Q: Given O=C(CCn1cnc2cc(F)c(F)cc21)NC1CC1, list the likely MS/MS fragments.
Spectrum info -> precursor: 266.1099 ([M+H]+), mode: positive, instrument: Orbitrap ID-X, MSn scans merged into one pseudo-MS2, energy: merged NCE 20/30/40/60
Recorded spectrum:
strong (>30%): 112.0755 266.1100
medium (5-30%): 41.0385 209.0521 84.0442 199.0313 155.0413
weak (<5%): 153.0258
